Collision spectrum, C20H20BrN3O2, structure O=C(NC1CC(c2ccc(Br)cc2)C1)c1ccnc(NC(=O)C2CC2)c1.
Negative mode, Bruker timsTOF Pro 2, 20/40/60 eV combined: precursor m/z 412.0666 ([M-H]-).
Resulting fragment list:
93.0465:22; 161.0724:69; 230.0931:35; 412.0664:100
